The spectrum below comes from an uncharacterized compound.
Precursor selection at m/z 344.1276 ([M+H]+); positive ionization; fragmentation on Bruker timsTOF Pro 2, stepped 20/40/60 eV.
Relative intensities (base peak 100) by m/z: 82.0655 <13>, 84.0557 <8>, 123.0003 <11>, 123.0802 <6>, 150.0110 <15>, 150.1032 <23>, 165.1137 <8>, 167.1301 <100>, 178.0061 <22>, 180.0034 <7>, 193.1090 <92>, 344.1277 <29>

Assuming [M+H]+, subtracting the adduct gives 344.1276 - 1.0073 = 343.1203 Da for the neutral.
Taking C17H18ClN5O from the 68 candidates at 10 ppm (+1.0 ppm error, RDBE 11).
Sub-formulas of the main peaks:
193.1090 C9H13N4O+, loss of C8H6ClN
178.0061 C9H5ClNO+, loss of C8H14N4
167.1301 C8H15N4+, loss of C9H4ClNO
150.1032 C8H12N3+, loss of C9H7ClN2O
150.0110 C8H5ClN+, loss of C9H14N4O
Explained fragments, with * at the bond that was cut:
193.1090 *C(=O)N1CCC(c2nncn2C)CC1
178.0061 *C(=O)c1[nH]c2ccccc2c1Cl
167.1301 *N1CCC(c2nncn2C)CC1
150.1032 *CCC(CC*)c1nncn1C
Record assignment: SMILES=Cn1cnnc1C1CCN(C(=O)c2[nH]c3ccccc3c2Cl)CC1; formula=C17H18ClN5O
